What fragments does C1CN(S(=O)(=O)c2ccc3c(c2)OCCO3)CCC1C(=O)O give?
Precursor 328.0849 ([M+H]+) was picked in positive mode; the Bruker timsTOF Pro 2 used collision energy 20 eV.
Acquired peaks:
199.006 [100]
282.079 [93]
310.075 [72]
328.084 [53]
112.076 [40]
228.033 [29]
135.044 [24]
284.073 [8]
151.039 [6]
128.071 [6]
201.002 [5]
82.065 [3]
229.018 [3]
CCS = 168.6
